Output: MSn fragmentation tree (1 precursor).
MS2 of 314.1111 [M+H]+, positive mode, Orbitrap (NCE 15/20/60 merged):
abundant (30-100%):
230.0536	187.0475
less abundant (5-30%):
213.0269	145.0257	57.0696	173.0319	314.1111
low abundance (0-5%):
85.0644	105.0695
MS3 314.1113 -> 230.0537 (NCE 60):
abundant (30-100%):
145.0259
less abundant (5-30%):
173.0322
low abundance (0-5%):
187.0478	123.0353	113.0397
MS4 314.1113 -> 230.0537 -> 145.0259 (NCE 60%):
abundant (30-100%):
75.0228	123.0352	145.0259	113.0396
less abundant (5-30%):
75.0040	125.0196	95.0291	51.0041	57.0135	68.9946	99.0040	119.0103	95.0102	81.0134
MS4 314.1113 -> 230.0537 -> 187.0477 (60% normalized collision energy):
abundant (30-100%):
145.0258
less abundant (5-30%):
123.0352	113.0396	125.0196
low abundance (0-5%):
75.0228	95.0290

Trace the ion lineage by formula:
C14H15F3N3O2+ -(C5H8O)-> C9H7F3N3O+ -(C2H3N3O)-> C7H4F3+
C14H15F3N3O2+ -(C5H8O)-> C9H7F3N3O+ -(CHNO)-> C8H6F3N2+
Best-fit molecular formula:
C14H14F3N3O2
Compound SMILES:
CCCCC(=O)Nc1nnc(-c2ccc(C(F)(F)F)cc2)o1
